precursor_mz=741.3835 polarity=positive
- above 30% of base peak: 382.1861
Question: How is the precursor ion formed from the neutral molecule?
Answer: [2M+Na]+
Question: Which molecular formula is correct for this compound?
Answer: C18H25N5O3
Question: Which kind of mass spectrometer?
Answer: Bruker timsTOF Pro 2
Question: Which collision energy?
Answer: 60 eV
Question: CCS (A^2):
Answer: 255.0
